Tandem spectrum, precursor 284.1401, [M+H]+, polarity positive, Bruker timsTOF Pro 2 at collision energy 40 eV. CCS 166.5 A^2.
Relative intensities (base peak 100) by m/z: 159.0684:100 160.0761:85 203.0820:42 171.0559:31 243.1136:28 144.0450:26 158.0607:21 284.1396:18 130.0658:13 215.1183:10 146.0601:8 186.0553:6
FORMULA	C16H17N3O2
GROUPS	amide; nitrile; benzene ring; pyridine
SMILES	CCC(CC#N)NC(=O)c1cc(=O)c2ccccc2n1C
